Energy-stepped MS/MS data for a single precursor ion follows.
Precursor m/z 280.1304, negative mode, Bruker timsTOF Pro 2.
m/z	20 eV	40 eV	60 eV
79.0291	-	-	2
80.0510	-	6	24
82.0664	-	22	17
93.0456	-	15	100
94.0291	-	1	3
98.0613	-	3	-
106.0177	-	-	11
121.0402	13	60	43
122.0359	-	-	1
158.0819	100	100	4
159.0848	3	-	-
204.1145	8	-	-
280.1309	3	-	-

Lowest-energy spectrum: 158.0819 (C7H12NO3-) on top. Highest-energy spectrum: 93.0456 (C5H5N2-) on top.
Adduct: [M-H]-
Fragments: 158.0819 C7H12NO3-, 121.0402 C6H5N2O-, 106.0177 C5H2N2O-, 93.0456 C5H5N2-, 82.0664 C5H8N-, 80.0510 C5H6N-
Formula: C13H19N3O4
Smiles: COCC1(C(=O)O)CCCN1C(=O)Cc1ccnn1C
